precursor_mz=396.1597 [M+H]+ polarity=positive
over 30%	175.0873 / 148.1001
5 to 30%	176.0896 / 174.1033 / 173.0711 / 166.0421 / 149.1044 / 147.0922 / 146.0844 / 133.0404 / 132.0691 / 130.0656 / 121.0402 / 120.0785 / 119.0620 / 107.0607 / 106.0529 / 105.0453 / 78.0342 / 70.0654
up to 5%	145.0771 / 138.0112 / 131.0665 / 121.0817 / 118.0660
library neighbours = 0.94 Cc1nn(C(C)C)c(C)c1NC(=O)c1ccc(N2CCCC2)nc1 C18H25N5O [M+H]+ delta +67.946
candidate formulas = C17H23FN5O3P (+0.4 ppm), C21H22ClN5O (+2.9 ppm), C16H31ClN3O2PS (-9.8 ppm); 115 CHNOPSFCl formulas within 10 ppm
formula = C21H22ClN5O
fragments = 175.0873 C10H11N2O+, 148.1001 C9H12N2+, 133.0404 C7H5N2O+
smiles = CCc1c(NC(=O)c2ccc(N3CCCC3)nc2)cnn1-c1ccccc1Cl
instrument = Bruker timsTOF Pro 2
collision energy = 60 eV
ccs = 194.9
